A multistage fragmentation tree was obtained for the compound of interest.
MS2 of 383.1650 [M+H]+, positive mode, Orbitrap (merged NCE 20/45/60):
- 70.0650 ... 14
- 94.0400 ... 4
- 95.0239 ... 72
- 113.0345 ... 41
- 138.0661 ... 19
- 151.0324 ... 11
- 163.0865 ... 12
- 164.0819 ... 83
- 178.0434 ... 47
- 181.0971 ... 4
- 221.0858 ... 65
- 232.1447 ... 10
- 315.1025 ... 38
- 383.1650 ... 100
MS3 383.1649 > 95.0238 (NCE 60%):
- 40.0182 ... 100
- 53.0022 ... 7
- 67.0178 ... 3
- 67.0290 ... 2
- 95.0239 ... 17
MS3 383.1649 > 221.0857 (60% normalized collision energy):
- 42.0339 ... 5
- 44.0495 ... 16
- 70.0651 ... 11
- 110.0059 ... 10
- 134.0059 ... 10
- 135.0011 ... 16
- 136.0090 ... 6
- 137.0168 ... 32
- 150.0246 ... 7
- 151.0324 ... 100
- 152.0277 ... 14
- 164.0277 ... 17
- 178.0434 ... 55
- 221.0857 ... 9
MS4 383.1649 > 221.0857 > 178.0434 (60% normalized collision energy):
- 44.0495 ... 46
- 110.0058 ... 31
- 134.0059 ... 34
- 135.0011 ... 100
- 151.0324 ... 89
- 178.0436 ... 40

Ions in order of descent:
C19H23N6OS+ -(C15H20N4S)-> C4H3N2O+
C19H23N6OS+ -(C9H10N2O)-> C10H13N4S+ -(C2H5N)-> C8H8N3S+
1. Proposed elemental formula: C19H22N6OS
2. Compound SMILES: O=C(c1ccnn1C1CCCC1)N1CCN(c2ncnc3ccsc23)CC1
